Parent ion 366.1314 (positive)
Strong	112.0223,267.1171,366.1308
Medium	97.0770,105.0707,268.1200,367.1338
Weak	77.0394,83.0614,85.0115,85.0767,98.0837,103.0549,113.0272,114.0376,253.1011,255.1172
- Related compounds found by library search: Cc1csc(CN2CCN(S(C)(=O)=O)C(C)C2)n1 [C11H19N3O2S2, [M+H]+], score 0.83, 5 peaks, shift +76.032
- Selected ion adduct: [M+H]+
- Molecular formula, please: C17H23N3O2S2
- Product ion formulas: 267.1171 C13H19N2O2S+, 255.1172 C12H19N2O2S+, 112.0223 C5H6NS+, 105.0707 C8H9+, 97.0770 C5H9N2+, 83.0614 C4H7N2+
- Give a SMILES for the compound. c1cc(C)cc(S(=O)(=O)N2CCN(Cc3ncc(C)s3)CC2)c1C
- Which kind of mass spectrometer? Bruker timsTOF Pro 2
- CE: 20/40/60 eV combined
- Collision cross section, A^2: 185.6
